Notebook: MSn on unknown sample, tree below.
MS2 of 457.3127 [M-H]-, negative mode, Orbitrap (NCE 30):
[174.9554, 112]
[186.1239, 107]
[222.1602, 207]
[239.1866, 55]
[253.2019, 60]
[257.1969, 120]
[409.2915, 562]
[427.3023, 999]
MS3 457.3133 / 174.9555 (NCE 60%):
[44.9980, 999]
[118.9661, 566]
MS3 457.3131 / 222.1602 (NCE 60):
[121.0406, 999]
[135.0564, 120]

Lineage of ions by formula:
C21H41N6O5-, minus C9H21N3O4 gives C12H20N3O-
1. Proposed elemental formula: C21H42N6O5
2. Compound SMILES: CC(C)CC(N)C(=O)NC(CO)C(=O)NC(CCCCN)C(=O)NC(CC(C)C)C(N)=O
3. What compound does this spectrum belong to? LSKL, Inhibitor of Thrombospondin (TSP-1)
